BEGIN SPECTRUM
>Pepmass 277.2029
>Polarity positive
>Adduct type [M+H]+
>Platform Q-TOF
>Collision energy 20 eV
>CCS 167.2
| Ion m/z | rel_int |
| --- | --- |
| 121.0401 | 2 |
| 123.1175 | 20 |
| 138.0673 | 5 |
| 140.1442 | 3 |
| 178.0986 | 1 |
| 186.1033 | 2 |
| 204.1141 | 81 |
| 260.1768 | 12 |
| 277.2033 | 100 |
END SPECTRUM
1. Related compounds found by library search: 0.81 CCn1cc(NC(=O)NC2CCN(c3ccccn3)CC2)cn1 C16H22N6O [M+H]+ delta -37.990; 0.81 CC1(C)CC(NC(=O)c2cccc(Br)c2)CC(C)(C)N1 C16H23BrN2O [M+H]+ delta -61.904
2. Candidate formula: C15H24N4O
3. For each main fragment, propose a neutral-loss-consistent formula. 260.1768 C15H22N3O+, 204.1141 C11H14N3O+, 138.0673 C6H8N3O+, 123.1175 C9H15+
4. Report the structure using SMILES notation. Cc1cnc(C(=O)NC2CC(C)(C)NC(C)(C)C2)cn1
